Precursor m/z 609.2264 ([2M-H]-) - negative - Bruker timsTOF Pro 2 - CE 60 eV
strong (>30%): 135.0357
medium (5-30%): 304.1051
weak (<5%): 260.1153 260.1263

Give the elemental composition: C15H16FN3O3. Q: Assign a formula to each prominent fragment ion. 135.0357 C7H4FN2-. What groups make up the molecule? carboxylic acid; amide; pyridine; piperidine; imidazole; aryl fluoride. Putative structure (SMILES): c1(C(=O)N2CCC(CC(=O)O)CC2)ncc2c(F)cccn12. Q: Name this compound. 2-(1-{8-fluoroimidazo[1,5-a]pyridine-3-carbonyl}piperidin-4-yl)acetic acid.
